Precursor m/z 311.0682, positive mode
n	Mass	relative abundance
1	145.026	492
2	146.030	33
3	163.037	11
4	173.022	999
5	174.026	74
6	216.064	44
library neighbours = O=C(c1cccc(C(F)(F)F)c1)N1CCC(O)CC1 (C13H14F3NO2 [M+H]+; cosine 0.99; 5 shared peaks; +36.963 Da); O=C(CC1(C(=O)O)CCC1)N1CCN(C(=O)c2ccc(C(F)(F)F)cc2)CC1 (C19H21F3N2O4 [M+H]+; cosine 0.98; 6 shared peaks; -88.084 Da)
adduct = [M+H]+
formula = C11H13F3N2O3S
fragments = 216.064 C10H9F3NO+, 173.022 C8H4F3O+, 145.026 C7H4F3+
groups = amide, sulfonamide, benzene ring, trifluoromethyl
smiles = CS(=O)(=O)NCCNC(=O)c1ccc(C(F)(F)F)cc1
instrument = Bruker timsTOF Pro 2
collision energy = 40 eV
